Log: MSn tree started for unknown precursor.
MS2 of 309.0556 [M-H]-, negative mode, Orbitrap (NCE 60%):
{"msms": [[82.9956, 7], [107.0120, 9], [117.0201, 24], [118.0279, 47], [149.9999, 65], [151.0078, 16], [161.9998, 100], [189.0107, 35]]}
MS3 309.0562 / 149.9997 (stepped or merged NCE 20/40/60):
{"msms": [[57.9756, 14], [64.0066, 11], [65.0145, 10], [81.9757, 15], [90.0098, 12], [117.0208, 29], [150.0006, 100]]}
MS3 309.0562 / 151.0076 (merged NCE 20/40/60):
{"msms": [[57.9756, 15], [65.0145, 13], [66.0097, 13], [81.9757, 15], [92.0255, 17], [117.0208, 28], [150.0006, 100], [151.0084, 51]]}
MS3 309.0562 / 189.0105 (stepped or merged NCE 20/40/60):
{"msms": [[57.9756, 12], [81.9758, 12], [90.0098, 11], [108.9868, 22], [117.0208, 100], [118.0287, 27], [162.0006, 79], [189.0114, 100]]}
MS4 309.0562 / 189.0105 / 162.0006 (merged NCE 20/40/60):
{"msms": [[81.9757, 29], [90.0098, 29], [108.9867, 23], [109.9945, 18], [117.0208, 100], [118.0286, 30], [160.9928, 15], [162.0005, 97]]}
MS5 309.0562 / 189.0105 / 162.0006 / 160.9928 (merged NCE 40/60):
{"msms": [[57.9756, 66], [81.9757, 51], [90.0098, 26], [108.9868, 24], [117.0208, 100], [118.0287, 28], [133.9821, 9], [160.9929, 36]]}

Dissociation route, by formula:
C14H9N6OS-, minus C9H7N2O gives C5H2N4S-
C14H9N6OS-, minus C9H6N2O gives C5H3N4S-
Formula	C14H10N6OS
Smiles	c1ccc(-c2nnc(CSc3ncnc4nc[nH]c34)o2)cc1
